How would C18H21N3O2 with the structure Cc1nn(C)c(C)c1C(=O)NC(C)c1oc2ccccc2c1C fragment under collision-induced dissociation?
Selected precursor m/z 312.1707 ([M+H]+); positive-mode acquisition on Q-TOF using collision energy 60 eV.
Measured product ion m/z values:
tall:
111.093
medium:
70.066, 91.055, 95.061, 96.069, 115.055, 116.062, 131.050, 131.087, 137.072, 144.058, 159.082
short:
109.077, 122.048, 129.071, 154.098
CCS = 182.1
